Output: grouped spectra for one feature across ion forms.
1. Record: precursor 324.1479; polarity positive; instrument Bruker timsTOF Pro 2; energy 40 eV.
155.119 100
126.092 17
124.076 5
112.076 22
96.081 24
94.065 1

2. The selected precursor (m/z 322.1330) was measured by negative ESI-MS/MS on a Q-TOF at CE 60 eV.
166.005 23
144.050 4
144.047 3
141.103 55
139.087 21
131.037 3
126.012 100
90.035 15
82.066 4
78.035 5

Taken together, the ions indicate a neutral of 323.1406 from 324.1479 as [M+H]+; 323.1403 from 322.1330 as [M-H]-.
formula: C16H22ClN3O2
fragments: from the [M+H]+ precursor, 155.119 C8H15N2O+; 126.092 C7H12NO+; 124.076 C7H10NO+; 112.076 C6H10NO+; 96.081 C6H10N+
smiles: CNC(=O)C1CCN(CCC(=O)Nc2cccc(Cl)c2)CC1
